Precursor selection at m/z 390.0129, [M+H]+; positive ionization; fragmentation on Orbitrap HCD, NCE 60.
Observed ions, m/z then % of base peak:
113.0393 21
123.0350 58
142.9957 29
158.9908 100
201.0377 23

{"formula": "C16H14Cl2FNO3S", "smiles": "c1(S(=O)(=O)CCCC(=O)Nc2cccc(Cl)c2Cl)ccc(F)cc1"}
